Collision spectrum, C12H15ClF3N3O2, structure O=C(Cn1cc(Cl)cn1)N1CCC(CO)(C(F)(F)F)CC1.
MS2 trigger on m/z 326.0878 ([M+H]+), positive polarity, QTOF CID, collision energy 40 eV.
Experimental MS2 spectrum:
Intense (above 30% of base peak): 115.006 / 166.085 [C7H11F3N+] / 182.080 [C7H11F3NO+] / 196.095 [C8H13F3NO+]
Moderate (5-30%): 146.078 [C7H10F2N+] / 164.069 [C7H9F3N+] / 184.095 [C7H13F3NO+]
Faint (below 5%): 178.085 [C8H11F3N+]
